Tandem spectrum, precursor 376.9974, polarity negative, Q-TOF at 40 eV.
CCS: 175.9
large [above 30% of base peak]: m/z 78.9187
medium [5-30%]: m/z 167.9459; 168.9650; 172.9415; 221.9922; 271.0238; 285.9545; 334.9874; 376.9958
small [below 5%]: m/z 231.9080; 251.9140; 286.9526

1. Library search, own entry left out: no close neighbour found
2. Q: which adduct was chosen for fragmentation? [M-H]-
3. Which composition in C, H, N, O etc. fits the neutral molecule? C13H16BrFN2O3S
4. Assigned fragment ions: 334.9874 C11H13BrFN2O2S-; 285.9545 C10H9BrNO2S-; 78.9187 Br-
5. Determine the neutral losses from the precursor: C2H2O (ketene) to 334.9874
6. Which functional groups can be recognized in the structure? amide, sulfonamide, benzene ring, piperidine, aryl fluoride, aryl bromide
7. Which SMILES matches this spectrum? CC(=O)N1CCC(NS(=O)(=O)c2cc(Br)ccc2F)CC1
8. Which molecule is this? N-(1-acetylpiperidin-4-yl)-5-bromo-2-fluorobenzene-1-sulfonamide
